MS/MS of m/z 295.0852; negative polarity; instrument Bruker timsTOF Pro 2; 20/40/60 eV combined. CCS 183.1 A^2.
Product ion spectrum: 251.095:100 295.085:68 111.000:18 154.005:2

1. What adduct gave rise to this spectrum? [M-H]-
2. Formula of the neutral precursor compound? C14H17ClN2O3
3. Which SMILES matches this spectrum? O=C(O)CN1CCCN(C(=O)c2ccc(Cl)cc2)CC1
